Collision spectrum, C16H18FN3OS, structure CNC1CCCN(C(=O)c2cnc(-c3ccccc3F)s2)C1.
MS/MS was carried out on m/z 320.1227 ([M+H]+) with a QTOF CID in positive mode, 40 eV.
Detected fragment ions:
178.0128 100
206.0077 74
289.0811 5
Ion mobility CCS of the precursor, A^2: 177.2
